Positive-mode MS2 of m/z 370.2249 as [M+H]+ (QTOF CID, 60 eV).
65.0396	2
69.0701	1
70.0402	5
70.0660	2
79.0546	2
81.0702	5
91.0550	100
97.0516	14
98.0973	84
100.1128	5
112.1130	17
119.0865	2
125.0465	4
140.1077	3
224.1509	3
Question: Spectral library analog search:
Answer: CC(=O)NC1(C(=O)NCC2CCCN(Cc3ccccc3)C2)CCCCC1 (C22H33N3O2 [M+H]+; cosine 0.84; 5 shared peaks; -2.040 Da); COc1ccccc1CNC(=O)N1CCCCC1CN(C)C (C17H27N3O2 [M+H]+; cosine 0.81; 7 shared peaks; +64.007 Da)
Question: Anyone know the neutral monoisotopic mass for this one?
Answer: 369.2165
Question: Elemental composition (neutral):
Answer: C20H27N5O2
Question: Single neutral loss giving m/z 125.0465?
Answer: C16H23NO
Question: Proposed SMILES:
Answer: CCC(C(=O)Nc1ncn(CC(=O)N2CCCCCC2)n1)c1ccccc1
